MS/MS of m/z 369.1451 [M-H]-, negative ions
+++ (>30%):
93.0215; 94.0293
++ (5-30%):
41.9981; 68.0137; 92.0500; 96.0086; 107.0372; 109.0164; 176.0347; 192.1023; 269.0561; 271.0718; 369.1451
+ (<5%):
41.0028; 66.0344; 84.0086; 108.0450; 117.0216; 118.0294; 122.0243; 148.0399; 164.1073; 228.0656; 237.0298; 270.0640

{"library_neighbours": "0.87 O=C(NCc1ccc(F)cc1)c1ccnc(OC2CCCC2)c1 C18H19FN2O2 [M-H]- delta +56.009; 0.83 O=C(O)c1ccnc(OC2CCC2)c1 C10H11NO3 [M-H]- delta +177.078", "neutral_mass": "370.1529", "formula": "C20H22N2O5", "precursor_ion": "C20H21N2O5-", "fragments": "271.0718 C14H11N2O4-, 269.0561 C14H9N2O4-, 192.1023 C11H14NO2-, 176.0347 C9H6NO3-, 107.0372 C6H5NO-, 94.0293 C5H4NO-, 93.0215 C5H3NO-, 41.9981 CNO-", "groups": "ester; amide; methoxy; benzene ring; pyridine", "smiles": "C(=O)(OC)c1ccc(NC(=O)c2ccnc(OCC3CCOCC3)c2)cc1", "instrument": "Orbitrap ID-X", "collision_energy": "NCE 60%"}
